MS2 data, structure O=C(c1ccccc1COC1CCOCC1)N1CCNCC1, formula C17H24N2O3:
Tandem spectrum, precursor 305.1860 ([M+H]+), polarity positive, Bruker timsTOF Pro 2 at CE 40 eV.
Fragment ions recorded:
                mz Relative intensity         Annotation
          119.0495                100             C8H7O+
          135.0443                 78            C8H7O2+
          203.1182                 46         C12H15N2O+
          160.0759                 38          C10H10NO+
           91.0547                 26              C7H7+
          132.0448                  8            C8H6NO+
           87.0921                  8           C4H11N2+
           84.0686                  6            C4H8N2+
           79.0548                  4              C6H7+
          134.0608                  3            C8H8NO+
           85.0653                  3             C5H9O+
           99.0923                  3
Collision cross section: 170.3
